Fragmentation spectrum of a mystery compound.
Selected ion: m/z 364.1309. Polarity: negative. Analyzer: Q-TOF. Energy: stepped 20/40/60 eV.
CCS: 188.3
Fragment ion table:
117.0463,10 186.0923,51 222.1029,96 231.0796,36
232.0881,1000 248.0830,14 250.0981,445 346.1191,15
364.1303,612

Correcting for [M-H]-, the parent compound comes out at 364.1309 + 1.0073 = 365.1382 Da.
Tolerance 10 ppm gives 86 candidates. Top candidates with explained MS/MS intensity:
C20H19N3O4 +1.7 ppm, 100%
C18H24NO5P -2.8 ppm, 100%
C19H24ClNO4 -3.3 ppm, 100%
Rather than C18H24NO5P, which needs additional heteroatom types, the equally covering C20H19N3O4 is selected (+1.7 ppm, RDBE 13).
Which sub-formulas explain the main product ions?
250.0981 C15H12N3O-, loss of C5H6O3
232.0881 C15H10N3-, loss of C5H8O4
222.1029 C14H12N3-, loss of C6H6O4
186.0923 C12H12NO-, loss of C8H6N2O3
Bond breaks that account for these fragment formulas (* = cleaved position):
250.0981 *Nc1cc(C)ccc1-c1nc2ccccc2nc1O
232.0881 *Nc1cc(C)ccc1-c1nc2ccccc2nc1*
Correct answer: Cc1ccc(-c2nc3ccccc3nc2O)c(NC(=O)CCCC(=O)O)c1 with formula C20H19N3O4
